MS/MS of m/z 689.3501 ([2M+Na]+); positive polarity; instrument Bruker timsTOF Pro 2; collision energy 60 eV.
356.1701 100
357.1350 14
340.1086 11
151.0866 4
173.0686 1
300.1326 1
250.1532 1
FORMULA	C16H23N5O3
PRECURSOR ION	C32H46N10NaO6+
FRAGMENTS	356.1701 C16H23N5NaO3+; 151.0866 C8H11N2O+
SMILES	C1(OC)CC(c2nc(C)no2)N(C(=O)c2cc(C(C)(C)C)n[nH]2)C1
